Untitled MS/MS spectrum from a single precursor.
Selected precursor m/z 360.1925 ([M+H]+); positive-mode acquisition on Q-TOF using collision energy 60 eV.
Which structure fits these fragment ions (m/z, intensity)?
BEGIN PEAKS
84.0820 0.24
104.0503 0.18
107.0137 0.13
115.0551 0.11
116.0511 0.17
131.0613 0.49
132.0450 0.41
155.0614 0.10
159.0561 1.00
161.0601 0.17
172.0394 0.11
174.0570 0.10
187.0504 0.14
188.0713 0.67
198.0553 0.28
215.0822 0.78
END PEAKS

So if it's [M+H]+, the molecule itself is 360.1925 - 1.0073 = 359.1852 Da.
10 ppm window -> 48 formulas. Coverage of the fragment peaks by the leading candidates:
C19H25N3O4 +2.0 ppm, 100%
C13H26N7O3P +4.9 ppm, 48%
C17H22FN7O -4.9 ppm, 96%
C19H26ClN5 -6.8 ppm, 77%
C17H22FN7O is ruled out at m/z 107.0137, a fragment that C19H25N3O4 explains as C6H3O2+.
Highest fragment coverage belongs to C19H25N3O4, which deviates by +2.0 ppm and has RDBE 9.
Key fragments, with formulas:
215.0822 C12H11N2O2+, loss of C7H15NO2
198.0553 C12H8NO2+, loss of C7H18N2O2
187.0504 C10H7N2O2+, loss of C9H19NO2
172.0394 C10H6NO2+, loss of C9H20N2O2
159.0561 C9H7N2O+, loss of C10H19NO3
155.0614 C10H7N2+, loss of C9H19NO4
131.0613 C8H7N2+, loss of C11H19NO4
107.0137 C6H3O2+, loss of C13H23N3O2
84.0820 C5H10N+, loss of C14H16N2O4; tetrahydropyridinium (piperidine type)
Substructures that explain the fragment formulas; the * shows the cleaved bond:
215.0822 *Cc1c[nH]nc1-c1ccc2c(c1)OCCO2
84.0820 *C1CCCN(*)C1
Our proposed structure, OCCOC1CCCN(Cc2c[nH]nc2-c2ccc3c(c2)OCCO3)C1, matches the formula C19H25N3O4.
